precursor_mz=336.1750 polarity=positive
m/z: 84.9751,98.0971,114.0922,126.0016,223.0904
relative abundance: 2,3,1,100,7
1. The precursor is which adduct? [M+H]+
2. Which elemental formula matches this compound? C17H25N3O2S
3. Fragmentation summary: 223.0904 C11H15N2OS+, 126.0016 C5H4NOS+
4. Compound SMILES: CC(=O)N(C1CCC1)C1CCCN(C(=O)c2csnc2C)CC1
5. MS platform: Bruker timsTOF Pro 2
6. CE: 40 eV
7. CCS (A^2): 178.6
